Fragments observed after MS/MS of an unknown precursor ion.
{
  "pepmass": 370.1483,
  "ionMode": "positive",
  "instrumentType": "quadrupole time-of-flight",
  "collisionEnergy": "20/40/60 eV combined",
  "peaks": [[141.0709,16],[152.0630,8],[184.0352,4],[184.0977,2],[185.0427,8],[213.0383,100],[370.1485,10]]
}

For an [M+H]+ ion, the uncharged species has mass 370.1483 - 1.0073 = 369.1410 Da.
Searched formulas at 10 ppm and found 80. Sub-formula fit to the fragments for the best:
C16H18F3N5O2 -0.6 ppm, 100%
C21H23NO3S +3.1 ppm, 100%
C13H19N7O6 +3.6 ppm, 100%
No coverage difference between C21H23NO3S and C13H19N7O6 was observed; formula = C21H23NO3S (+3.1 ppm, RDBE 11).
Peak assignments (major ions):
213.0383 C13H9OS+, loss of C8H15NO2
185.0427 C12H9S+, loss of C9H15NO3
184.0352 C12H8S+, loss of C9H16NO3
Fragment-to-structure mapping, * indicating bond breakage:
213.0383 *C(=O)c1cc2c(s1)-c1ccccc1CC2
185.0427 *c1cc2c(s1)-c1ccccc1CC2
184.0352 *c1cc2c(s1)-c1ccccc1CC2
Formula C21H23NO3S - structure CCOC(=O)C1CCCN(C(=O)c2cc3c(s2)-c2ccccc2CC3)C1.
No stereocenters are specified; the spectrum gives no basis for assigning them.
